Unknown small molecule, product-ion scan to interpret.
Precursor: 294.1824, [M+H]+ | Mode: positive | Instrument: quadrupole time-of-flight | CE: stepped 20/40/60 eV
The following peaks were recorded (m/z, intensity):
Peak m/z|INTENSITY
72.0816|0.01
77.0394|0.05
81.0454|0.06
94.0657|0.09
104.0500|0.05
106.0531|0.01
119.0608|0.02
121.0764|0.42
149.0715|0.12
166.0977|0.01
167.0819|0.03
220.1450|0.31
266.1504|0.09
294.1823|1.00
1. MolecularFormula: C15H23N3O3
2. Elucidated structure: CCOC(=O)C(NC(=O)C1CCn2cncc2C1)C(C)C
